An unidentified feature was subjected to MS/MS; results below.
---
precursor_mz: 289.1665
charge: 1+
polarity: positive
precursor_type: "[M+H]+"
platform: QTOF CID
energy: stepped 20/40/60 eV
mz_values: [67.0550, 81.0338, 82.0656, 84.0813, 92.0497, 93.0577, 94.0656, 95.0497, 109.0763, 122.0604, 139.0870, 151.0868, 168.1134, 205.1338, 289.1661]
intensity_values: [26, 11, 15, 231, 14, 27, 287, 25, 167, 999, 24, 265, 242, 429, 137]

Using [M+H]+, the arithmetic 289.1665 - 1.0073 gives 288.1592 Da for M.
Within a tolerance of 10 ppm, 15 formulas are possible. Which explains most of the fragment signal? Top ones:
C12H21FN4O3 -1.9 ppm, 84%
C15H20N4O2 +2.1 ppm, 99%
C10H21ClN8 +5.0 ppm, 88%
C8H17FN10O +7.4 ppm, 99%
C12H24N4O2S -9.6 ppm, 84%
Candidate C15H20N4O2 preferred (+2.1 ppm, RDBE 8); candidates such as C8H17FN10O achieve the same coverage only with more heteroatom kinds.
Taking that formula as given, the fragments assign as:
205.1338 C12H17N2O+, loss of C3H4N2O
168.1134 C8H14N3O+, loss of C7H7NO
151.0868 C8H11N2O+, loss of C7H10N2O
122.0604 C7H8NO+, loss of C8H13N3O
109.0763 C6H9N2+, loss of C9H12N2O2
94.0656 C6H8N+, loss of C9H13N3O2
84.0813 C5H10N+, loss of C10H11N3O2
Best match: Cc1ccc(O)c(CNC2(c3noc(C)n3)CCCC2)n1 [C15H20N4O2]
